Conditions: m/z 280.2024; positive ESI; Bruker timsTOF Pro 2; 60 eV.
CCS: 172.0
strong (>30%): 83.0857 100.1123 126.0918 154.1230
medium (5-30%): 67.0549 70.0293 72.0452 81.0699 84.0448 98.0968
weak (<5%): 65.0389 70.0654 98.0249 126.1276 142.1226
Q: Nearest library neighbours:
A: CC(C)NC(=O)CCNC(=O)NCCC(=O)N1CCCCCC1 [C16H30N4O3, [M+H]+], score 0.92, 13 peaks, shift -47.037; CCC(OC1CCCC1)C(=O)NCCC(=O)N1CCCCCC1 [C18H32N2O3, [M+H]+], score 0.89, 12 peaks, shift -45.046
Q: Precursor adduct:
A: [M+H]+
Q: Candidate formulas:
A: C15H25N3O2 (+1.6 ppm), C12H26FN3O3 (-2.5 ppm), C14H30ClNO2 (-5.0 ppm), C8H22FN9O (+7.1 ppm); 7 CHNOPSFCl formulas within 10 ppm
Q: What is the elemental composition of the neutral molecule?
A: C15H25N3O2
Q: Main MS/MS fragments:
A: 154.1230 C9H16NO+; 126.0918 C7H12NO+; 100.1123 C6H14N+; 98.0968 C6H12N+; 83.0857 C6H11+; 72.0452 C3H6NO+; 70.0293 C3H4NO+; 67.0549 C5H7+
Q: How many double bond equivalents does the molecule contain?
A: 5
Q: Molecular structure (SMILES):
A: CC1CCCCN1C(=O)CCNC(=O)NC1CC=CC1
